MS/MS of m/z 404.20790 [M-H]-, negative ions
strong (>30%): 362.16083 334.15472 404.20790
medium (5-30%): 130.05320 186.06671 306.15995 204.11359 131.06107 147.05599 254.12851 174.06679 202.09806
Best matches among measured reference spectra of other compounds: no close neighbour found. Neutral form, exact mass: 405.2165. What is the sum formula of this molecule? C23H27N5O2. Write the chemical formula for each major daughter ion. 362.16083 C20H20N5O2-; 254.12851 C15H16N3O-; 204.11359 C11H14N3O-; 186.06671 C10H8N3O-; 174.06679 C9H8N3O-; 147.05599 C8H7N2O-; 131.06107 C8H7N2-; 130.05320 C8H6N2-. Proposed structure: C1CN(C(=O)c2ccc3nc(C)[nH]c3c2)CCC12CC(=O)c1c(cnn1C(C)C)C2. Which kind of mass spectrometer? Orbitrap ID-X. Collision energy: NCE 60%.
